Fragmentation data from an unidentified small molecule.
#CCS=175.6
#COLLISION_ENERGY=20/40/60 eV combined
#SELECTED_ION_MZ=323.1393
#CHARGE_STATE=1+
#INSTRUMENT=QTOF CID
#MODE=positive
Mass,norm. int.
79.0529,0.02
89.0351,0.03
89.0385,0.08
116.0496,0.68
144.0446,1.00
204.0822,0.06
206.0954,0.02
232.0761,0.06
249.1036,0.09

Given [M+H]+, one obtains M = 323.1393 - 1.0073 = 322.1320 Da.
Taking C19H18N2O3 from the 50 candidates at 10 ppm (+0.9 ppm error, RDBE 12).
Major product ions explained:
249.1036 C16H13N2O+, loss of C3H6O2
232.0761 C16H10NO+, loss of C3H9NO2
144.0446 C9H6NO+, loss of C10H13NO2
116.0496 C8H6N+, loss of C11H13NO3
89.0385 C7H5+, loss of C12H14N2O3
Substructure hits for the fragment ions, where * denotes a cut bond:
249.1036 *C(NC(=O)c1cccc2cc[nH]c12)c1ccccc1
144.0446 *C(=O)c1cccc2cc[nH]c12
116.0496 *c1cccc2cc[nH]c12
89.0385 *C(*)c1ccccc1
Assigned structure c1ccccc1C(NC(=O)c1cccc2cc[nH]c12)C(=O)OCC; molecular formula C19H18N2O3.
